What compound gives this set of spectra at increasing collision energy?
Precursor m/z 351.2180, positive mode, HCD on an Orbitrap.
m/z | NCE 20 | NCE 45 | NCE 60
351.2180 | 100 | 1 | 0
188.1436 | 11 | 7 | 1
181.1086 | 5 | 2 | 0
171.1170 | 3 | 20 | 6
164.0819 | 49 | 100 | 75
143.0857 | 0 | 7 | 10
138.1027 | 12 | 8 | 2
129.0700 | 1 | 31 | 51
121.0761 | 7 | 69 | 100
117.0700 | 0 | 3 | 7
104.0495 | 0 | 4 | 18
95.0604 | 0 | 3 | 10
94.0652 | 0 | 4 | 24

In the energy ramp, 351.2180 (C21H27N4O+) starts as the base peak and 121.0761 (C7H9N2+) ends as it.
Question: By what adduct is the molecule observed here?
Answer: [M+H]+
Question: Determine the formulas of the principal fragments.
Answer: 188.1436 C13H18N+; 171.1170 C13H15+; 164.0819 C8H10N3O+; 138.1027 C7H12N3+; 129.0700 C10H9+; 121.0761 C7H9N2+; 104.0495 C7H6N+; 94.0652 C6H8N+
Question: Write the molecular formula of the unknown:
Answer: C21H26N4O
Question: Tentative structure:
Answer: C1(NC(=O)NC2C3CCC2Cc2ccccc2C3)CCc2nc[nH]c2C1
